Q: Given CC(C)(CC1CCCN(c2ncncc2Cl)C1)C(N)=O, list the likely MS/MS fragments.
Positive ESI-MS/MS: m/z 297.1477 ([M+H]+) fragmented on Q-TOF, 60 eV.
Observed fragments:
77.0387[8] C6H5+
79.0547[16] C6H7+
81.0702[16] C6H9+
85.9796[22]
87.9953[19]
101.9989[8]
103.0062[13]
112.9906[18] C4H2ClN2+
113.9985[13] C4H3ClN2+
115.0062[17] C4H4ClN2+
122.0721[10] C6H8N3+
129.0096[7]
129.0219[18]
130.0172[41] C4H5ClN3+
132.0557[8] C7H6N3+
142.0172[100] C5H5ClN3+
156.0330[16] C6H7ClN3+
162.1036[9]
168.0329[8] C7H7ClN3+
208.0651[7] C10H11ClN3+
CCS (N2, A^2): 166.5
